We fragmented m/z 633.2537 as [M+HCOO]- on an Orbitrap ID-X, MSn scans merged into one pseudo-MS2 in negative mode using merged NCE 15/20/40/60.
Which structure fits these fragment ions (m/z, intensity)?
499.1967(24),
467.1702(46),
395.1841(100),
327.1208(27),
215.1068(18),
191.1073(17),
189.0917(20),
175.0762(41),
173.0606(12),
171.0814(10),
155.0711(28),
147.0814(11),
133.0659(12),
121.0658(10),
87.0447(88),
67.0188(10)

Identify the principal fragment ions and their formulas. 499.1967 C27H31O9-, 467.1702 C26H27O8-, 395.1841 C24H27O5-, 215.1068 C14H15O2-, 189.0917 C12H13O2-, 175.0762 C11H11O2-, 155.0711 C8H11O3-, 87.0447 C4H7O2-. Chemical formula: C31H40O11. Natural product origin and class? Terpenoids; Triterpenoids; Limonoids. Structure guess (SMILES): COC(=O)C(O)C1C(C)(C)C(OC(=O)C(C)C)C2(O)C(=O)C1(C)C1CCC3(C)C(c4ccoc4)OC(=O)CC3C13OC23.
